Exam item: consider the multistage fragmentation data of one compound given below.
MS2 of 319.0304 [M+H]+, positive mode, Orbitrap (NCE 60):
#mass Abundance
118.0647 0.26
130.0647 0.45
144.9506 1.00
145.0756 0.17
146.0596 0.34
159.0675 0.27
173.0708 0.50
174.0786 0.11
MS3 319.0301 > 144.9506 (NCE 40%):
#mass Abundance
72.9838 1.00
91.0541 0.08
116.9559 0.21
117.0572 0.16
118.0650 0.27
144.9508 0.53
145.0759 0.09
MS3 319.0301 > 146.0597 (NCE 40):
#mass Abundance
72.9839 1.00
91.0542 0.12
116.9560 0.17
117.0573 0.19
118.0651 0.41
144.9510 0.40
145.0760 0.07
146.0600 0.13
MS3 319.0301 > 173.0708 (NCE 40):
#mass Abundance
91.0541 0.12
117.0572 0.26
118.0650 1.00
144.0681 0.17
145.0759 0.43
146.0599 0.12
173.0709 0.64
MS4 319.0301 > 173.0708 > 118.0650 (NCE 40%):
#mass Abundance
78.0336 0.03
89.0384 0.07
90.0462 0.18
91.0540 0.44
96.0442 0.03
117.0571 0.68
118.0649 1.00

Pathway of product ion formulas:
C15H12ClN2O2S+ -(C10H10N2O)-> C5H2ClOS+
C15H12ClN2O2S+ -(C6H4ClNOS)-> C9H8NO+
C15H12ClN2O2S+ -(C5H3ClOS)-> C10H9N2O+ -(C2HNO)-> C8H8N+
Formula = C15H11ClN2O2S
Smiles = O=C(NCc1ccnc(-c2ccco2)c1)c1ccc(Cl)s1
